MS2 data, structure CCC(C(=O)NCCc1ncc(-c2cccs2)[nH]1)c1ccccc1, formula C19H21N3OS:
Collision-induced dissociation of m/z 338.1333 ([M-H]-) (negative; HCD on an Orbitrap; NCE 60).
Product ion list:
[41.998, 6] <CNO->; [162.025, 19] <C8H6N2S->; [163.033, 59] <C8H7N2S->; [177.012, 2]; [192.059, 100] <C9H10N3S->
